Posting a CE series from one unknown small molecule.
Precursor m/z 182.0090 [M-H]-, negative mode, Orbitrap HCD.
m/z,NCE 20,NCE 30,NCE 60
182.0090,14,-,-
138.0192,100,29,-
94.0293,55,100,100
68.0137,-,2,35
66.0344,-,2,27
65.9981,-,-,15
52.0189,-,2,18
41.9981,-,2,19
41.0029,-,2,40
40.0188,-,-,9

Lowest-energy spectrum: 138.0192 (C6H4NO3-) on top. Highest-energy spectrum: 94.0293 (C5H4NO-) on top.
Label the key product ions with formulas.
138.0192 C6H4NO3-, 94.0293 C5H4NO-, 66.0344 C4H4N-
Which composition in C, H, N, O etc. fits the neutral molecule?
C7H5NO5
Class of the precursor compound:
Pyridinecarboxylic acids and derivatives
Report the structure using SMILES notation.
c1c(C(=O)O)[nH]c(C(=O)O)cc1=O
Proper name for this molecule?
Chelidamic acid
